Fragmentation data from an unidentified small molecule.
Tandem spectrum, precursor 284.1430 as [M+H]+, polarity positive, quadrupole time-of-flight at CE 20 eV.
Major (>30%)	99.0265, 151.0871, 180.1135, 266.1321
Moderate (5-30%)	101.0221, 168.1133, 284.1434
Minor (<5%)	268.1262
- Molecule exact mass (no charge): 283.1354
- Precursor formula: C13H22N3O2S+
- Peak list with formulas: 266.1321 C13H20N3OS+, 180.1135 C9H14N3O+, 99.0265 C5H7S+
- What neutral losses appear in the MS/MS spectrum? H2O (water) to 266.1321
- MolecularFormula: C13H21N3O2S
- Deduced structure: CC(C)Cc1cc(C(=O)NCC2(O)CCSC2)[nH]n1
